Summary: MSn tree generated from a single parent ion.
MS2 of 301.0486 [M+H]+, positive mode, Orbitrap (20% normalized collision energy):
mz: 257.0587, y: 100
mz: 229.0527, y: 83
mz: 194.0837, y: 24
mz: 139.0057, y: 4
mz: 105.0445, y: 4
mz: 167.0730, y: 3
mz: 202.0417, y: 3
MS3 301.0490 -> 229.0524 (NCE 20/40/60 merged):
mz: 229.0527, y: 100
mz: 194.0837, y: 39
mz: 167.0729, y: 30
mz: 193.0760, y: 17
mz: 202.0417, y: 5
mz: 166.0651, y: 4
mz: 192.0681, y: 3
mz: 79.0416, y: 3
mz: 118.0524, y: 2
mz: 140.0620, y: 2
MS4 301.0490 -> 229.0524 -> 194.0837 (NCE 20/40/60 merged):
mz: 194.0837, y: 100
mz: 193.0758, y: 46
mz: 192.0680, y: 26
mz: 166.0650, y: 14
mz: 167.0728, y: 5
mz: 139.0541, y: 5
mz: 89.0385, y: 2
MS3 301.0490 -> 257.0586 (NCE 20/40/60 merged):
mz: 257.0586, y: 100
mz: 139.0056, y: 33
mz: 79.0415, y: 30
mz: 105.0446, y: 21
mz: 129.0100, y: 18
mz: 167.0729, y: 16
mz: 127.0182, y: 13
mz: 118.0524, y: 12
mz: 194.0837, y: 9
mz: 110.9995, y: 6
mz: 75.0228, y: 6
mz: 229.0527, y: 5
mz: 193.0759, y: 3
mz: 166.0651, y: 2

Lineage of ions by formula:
C14H10ClN4O2+ -(CO2)-> C13H10ClN4+
formula	C14H9ClN4O2
smiles	O=C(O)c1nnn(-c2ccc(Cl)cc2)c1-c1ccncc1
